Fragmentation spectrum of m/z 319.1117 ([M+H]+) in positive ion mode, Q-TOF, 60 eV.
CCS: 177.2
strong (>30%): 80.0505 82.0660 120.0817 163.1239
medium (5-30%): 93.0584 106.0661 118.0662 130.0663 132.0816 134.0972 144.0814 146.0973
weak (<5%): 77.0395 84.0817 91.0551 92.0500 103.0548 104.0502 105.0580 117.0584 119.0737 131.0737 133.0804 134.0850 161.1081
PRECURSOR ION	C16H19N2O3S+
FRAGMENTS	163.1239 C10H15N2+; 120.0817 C8H10N+; 80.0505 C5H6N+
FORMULA	C16H18N2O3S
RDBE	9
GROUPS	phenol; sulfonamide; benzene ring; pyridine; piperidine
SMILES	O=S(=O)(c1ccccc1O)N1CCC(c2ccncc2)CC1
NAME	2-{[4-(pyridin-4-yl)piperidin-1-yl]sulfonyl}phenol
